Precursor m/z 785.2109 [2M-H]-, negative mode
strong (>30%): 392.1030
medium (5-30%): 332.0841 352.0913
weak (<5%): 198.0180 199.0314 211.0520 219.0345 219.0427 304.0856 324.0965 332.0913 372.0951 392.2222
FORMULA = C19H15F4N3O2
PRECURSOR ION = C38H29F8N6O4-
FRAGMENTS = 392.1030 C19H14F4N3O2-, 332.0841 C19H11FN3O2-
GROUPS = amide, benzene ring, pyrazole, trifluoromethyl, aryl fluoride
SMILES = Cc1ccc(-n2[nH]c(C(=O)NC(c3ccc(F)cc3)C(F)(F)F)cc2=O)cc1
INSTRUMENT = Bruker timsTOF Pro 2
COLLISION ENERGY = stepped 20/40/60 eV
CCS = 272.6
